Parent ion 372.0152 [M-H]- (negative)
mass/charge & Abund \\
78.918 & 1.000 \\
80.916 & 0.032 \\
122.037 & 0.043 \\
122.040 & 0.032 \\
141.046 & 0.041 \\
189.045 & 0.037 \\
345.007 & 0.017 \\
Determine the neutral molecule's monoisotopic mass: 373.0226
Formula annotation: C17H13BrFN3O
Can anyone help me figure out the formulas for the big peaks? 141.046 C9H5N2-; 122.037 C5H4N3O-; 78.918 Br-
Structure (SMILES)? Cc1c(NC(=O)c2cccc(Br)c2)cnn1-c1ccccc1F
MS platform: Bruker timsTOF Pro 2
Collision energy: 40 eV
Collision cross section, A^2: 182.7
